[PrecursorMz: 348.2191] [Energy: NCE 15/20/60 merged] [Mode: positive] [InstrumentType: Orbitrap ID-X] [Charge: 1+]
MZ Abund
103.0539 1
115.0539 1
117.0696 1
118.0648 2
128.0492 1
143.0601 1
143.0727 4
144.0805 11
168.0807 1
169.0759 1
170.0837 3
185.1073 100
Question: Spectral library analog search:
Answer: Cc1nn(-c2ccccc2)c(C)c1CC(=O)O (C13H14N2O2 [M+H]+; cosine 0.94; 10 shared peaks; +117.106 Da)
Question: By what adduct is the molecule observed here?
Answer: [M+H]+
Question: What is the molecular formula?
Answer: C21H25N5
Question: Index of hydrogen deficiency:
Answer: 12
Question: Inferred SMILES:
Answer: Cc1nn(-c2ccccc2)c(C)c1CN1CCN(c2ccccn2)CC1
Question: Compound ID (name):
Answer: 1-[(3,5-DIMETHYL-1-PHENYL-1H-PYRAZOL-4-YL)METHYL]-4-(PYRIDIN-2-YL)PIPERAZINE
